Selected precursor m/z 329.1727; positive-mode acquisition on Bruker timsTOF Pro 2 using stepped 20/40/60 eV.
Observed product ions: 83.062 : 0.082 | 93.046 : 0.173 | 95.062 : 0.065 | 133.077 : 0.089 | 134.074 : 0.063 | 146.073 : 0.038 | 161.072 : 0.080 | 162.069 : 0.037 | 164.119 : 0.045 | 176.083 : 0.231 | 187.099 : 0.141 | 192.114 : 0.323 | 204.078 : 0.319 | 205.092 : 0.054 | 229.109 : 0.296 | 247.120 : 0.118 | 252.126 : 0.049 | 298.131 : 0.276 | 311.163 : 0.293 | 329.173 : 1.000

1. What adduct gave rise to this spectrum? [M+H]+
2. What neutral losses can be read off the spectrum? H2O (water) to 311.163, CH5N (methylamine) to 298.131
3. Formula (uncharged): C16H20N6O2
4. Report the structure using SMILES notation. Cc1ccnc(C(=O)NC2CCC(=O)N(C)C2c2nccn2C)n1
